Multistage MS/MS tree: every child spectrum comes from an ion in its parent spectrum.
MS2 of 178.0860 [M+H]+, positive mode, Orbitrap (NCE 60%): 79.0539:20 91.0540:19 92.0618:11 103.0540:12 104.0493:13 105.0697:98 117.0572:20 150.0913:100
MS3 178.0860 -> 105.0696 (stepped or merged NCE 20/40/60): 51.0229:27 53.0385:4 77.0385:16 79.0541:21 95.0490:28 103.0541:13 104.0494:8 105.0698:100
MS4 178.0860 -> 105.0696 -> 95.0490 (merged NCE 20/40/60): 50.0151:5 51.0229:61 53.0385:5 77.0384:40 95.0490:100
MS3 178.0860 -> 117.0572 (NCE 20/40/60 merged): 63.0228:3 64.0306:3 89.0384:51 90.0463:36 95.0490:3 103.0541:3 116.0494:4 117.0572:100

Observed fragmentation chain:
C10H12NO2+ -(C2H5O2)-> C8H7N+
Formula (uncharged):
C10H11NO2
Structure, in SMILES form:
C1CCc2cc(C(=O)O)ncc2C1
